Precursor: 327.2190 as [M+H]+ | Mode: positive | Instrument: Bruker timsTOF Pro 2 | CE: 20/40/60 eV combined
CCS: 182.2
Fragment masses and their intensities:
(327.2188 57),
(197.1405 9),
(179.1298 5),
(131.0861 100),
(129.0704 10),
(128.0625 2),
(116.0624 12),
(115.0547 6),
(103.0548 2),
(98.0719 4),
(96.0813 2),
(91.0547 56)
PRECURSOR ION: C19H27N4O+
FRAGMENTS: 131.0861 C10H11+; 116.0624 C9H8+; 91.0547 C7H7+
FORMULA: C19H26N4O
SMILES: CC(=Cc1ccccc1)CN1CCCC(O)(Cc2nncn2C)C1
